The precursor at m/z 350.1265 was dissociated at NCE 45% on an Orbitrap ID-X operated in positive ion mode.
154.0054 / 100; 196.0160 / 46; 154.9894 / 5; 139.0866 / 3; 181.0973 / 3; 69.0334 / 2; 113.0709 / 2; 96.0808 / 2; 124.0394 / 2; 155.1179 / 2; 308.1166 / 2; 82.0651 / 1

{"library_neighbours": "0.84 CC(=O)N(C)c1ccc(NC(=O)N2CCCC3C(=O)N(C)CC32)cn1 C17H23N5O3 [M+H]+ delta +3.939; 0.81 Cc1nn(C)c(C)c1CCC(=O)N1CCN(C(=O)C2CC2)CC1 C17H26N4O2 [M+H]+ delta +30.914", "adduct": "[M+H]+", "neutral_mass": "349.1193", "formula": "C17H20ClN3O3", "fragments": "196.0160 C9H7ClNO2+, 154.0054 C7H5ClNO+, 139.0866 C7H11N2O+", "smiles": "CC(=O)Nc1ccc(C(=O)N2CCC3(CC2)CNC(=O)C3)cc1Cl"}
